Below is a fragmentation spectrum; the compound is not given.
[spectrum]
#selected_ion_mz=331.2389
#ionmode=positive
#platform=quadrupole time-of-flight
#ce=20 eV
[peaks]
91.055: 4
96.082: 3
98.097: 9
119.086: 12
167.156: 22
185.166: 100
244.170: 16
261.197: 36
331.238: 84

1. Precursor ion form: [M+H]+
2. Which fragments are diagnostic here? 91.055 = benzyl/tropylium
3. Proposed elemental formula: C20H30N2O2
4. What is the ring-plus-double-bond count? 7
5. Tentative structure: CCCC(=O)NCC1CCCN(C(=O)C(CC)c2ccccc2)C1
